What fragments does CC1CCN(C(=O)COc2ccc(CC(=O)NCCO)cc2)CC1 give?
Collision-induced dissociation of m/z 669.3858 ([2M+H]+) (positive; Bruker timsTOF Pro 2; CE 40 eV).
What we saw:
> 30 %: [335.1968 [C18H27N2O4+]]
5–30 %: [274.1435 [C16H20NO3+]]
≤ 5 %: [317.1871 [C18H25N2O3+], 246.1477 [C15H20NO2+]]
CCS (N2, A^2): 252.5
